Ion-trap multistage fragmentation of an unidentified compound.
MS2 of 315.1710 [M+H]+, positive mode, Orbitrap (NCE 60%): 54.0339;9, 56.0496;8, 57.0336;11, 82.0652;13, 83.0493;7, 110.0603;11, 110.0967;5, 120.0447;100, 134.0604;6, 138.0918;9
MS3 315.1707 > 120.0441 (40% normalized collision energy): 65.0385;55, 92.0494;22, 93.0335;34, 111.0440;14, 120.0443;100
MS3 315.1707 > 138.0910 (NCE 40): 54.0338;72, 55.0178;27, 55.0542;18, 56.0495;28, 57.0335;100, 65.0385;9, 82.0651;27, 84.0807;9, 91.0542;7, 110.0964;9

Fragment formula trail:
C18H23N2O3+ -(C11H17NO2)-> C7H6NO+
C18H23N2O3+ -(C10H11NO2)-> C8H12NO+
MolecularFormula:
C18H22N2O3
Top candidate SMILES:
CCc1noc(CC)c1CC(=O)N1c2ccccc2OCC1C
